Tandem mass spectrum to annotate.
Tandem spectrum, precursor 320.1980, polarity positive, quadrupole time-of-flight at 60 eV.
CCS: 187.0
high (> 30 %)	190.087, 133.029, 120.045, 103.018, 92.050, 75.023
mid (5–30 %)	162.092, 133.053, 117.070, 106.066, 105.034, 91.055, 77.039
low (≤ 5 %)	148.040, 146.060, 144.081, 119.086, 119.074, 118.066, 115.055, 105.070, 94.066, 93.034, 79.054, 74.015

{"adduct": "[M+H]+", "formula": "C17H25N3O3", "smiles": "CCCNC(=O)c1cccc(C(=O)N2CCCOC(CN)C2)c1"}
